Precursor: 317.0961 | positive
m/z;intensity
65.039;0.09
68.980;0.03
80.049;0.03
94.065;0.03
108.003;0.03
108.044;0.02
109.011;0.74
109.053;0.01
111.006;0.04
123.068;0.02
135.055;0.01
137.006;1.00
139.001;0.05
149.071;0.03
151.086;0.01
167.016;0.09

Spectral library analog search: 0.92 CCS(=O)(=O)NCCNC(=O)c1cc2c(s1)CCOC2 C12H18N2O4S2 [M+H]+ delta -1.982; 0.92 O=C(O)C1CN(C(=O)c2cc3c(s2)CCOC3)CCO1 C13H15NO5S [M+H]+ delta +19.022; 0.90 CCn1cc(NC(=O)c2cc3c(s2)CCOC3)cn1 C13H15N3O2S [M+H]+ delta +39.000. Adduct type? [M+H]+. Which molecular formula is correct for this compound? C16H16N2O3S. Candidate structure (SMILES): C1COc2ncc(C)cc2N1C(=O)c1cc2c(s1)CCOC2. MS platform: Bruker timsTOF Pro 2. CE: 60 eV. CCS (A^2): 176.5.
